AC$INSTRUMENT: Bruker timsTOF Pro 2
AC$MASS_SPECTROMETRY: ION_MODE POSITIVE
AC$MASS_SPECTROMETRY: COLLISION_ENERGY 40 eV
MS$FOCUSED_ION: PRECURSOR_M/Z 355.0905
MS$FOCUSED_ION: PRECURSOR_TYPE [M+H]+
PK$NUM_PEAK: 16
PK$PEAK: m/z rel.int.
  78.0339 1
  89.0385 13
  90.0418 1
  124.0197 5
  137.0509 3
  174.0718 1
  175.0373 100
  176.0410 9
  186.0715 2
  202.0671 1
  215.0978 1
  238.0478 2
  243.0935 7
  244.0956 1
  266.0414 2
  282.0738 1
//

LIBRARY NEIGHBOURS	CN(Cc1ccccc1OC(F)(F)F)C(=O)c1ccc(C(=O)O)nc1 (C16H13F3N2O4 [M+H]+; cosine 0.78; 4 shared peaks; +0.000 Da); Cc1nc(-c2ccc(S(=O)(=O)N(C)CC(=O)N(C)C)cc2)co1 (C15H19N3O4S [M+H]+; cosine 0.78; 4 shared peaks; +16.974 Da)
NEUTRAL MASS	354.0827
FORMULA	C16H13F3N2O4
PRECURSOR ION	C16H14F3N2O4+
SMILES	CN(Cc1ccc(OC(F)(F)F)cc1)C(=O)c1ccc(C(=O)O)nc1
